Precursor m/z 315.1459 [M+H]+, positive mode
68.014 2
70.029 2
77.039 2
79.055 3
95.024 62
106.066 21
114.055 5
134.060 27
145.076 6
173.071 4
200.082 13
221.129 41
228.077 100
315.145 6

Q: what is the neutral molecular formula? C16H18N4O3. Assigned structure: Cc1ccc(NC(=O)c2cnc[nH]2)cc1C(=O)N1CCOCC1. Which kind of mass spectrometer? Bruker timsTOF Pro 2. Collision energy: stepped 20/40/60 eV. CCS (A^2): 177.1.
